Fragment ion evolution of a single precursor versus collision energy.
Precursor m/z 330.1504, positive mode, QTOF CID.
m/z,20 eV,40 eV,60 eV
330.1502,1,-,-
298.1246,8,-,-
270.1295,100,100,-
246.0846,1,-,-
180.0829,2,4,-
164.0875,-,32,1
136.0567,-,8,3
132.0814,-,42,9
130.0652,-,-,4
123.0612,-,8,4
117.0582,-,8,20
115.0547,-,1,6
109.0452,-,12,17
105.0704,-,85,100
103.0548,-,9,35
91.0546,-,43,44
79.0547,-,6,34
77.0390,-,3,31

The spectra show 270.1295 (C17H17FNO+) as the strongest signal at low energy, with 105.0704 (C8H9+) taking its place at high energy.
Question: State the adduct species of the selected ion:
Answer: [M+H]+
Question: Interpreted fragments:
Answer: 270.1295 C17H17FNO+, 164.0875 C10H11FN+, 109.0452 C7H6F+, 105.0704 C8H9+, 103.0548 C8H7+, 91.0546 C7H7+, 79.0547 C6H7+, 77.0390 C6H5+
Question: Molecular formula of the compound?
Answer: C19H20FNO3
Question: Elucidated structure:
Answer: COC(C(=O)N1CCOC(c2cccc(F)c2)C1)c1ccccc1
